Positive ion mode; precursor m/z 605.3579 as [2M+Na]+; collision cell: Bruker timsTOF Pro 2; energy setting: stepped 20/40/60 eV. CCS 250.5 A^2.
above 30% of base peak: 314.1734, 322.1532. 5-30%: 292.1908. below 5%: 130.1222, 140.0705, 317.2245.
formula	C17H25NO3
fragments	314.1734 C17H25NNaO3+
rdbe	6
name	2-(3,4-dimethylphenoxy)-1-[3-(hydroxymethyl)-5-methylpiperidin-1-yl]ethan-1-one
smiles	Cc1ccc(OCC(=O)N2CC(C)CC(CO)C2)cc1C
